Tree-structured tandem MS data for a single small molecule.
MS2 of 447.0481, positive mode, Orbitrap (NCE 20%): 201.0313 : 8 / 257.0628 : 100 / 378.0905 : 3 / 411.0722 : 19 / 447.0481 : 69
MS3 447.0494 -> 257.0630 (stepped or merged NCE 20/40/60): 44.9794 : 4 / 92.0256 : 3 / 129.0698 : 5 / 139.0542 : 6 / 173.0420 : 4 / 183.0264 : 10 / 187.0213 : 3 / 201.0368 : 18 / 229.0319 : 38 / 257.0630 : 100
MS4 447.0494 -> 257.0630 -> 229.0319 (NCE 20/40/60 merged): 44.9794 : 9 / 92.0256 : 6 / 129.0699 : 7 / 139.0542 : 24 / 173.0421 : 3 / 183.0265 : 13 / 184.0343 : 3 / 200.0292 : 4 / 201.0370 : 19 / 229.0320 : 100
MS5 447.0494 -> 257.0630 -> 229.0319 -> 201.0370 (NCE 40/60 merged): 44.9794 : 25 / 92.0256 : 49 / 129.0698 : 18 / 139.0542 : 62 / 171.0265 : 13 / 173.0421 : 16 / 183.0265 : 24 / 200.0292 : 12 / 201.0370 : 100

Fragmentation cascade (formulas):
C22H20ClO4S2+ -(C7H7ClO2S)-> C15H13O2S+ -(C2H4)-> C13H9O2S+ -(CO)-> C12H9OS+
{"adduct": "[M+H]+", "formula": "C22H19ClO4S2", "smiles": "CS(=O)(=O)c1ccc(C(=O)C2=C(Sc3ccccc3)C3CCC(C3)C2=O)c(Cl)c1", "name": "Benzobicyclon"}
